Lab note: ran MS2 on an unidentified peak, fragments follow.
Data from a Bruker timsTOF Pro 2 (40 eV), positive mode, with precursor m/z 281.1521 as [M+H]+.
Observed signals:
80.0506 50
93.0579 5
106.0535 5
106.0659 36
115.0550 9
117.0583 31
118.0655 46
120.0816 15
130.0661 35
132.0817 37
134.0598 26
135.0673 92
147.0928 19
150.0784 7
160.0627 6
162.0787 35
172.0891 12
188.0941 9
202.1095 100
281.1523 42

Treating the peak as [M+H]+ leaves a neutral of 281.1521 - 1.0073 = 280.1448 Da.
10 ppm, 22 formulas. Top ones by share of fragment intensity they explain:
C12H17FN6O +0.1 ppm, 100%
C15H16N6 +4.2 ppm, 100%
C12H20N6S -7.8 ppm, 100%
C14H20N2O4 +9.0 ppm, 77%
Candidate C15H16N6 preferred (+4.2 ppm, RDBE 11); candidates such as C12H20N6S achieve the same coverage only with more heteroatom kinds.
Explaining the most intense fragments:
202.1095 C10H12N5+, loss of C5H5N
135.0673 C6H7N4+, loss of C9H10N2
132.0817 C9H10N+, loss of C6H7N5
130.0661 C9H8N+, loss of C6H9N5
118.0655 C8H8N+, loss of C7H9N5
106.0659 C7H8N+, loss of C8H9N5
80.0506 C5H6N+, loss of C10H11N5
Structural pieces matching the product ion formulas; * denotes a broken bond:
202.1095 *C1CCCN1c1ccc2nc(C)nn2n1
135.0673 *c1ccc2nc(C)nn2n1
132.0817 *CCCC(*)c1cccnc1
130.0661 *CCCC(*)c1cccnc1
Pretty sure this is 3-(1-{2-methyl-[1,2,4]triazolo[1,5-b]pyridazin-6-yl}pyrrolidin-2-yl)pyridine, C15H16N6, SMILES Cc1nc2ccc(N3CCCC3c3cccnc3)nn2n1.
